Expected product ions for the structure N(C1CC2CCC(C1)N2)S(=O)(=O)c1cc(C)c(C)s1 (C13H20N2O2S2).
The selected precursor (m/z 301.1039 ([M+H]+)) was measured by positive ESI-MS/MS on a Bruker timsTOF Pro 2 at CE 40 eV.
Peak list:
HIGH (30-100%)	110.097,174.989
MID (5-30%)	84.081,127.021,93.070,82.065,91.054,77.039,111.027
LOW (0-5%)	67.054,99.026,125.108
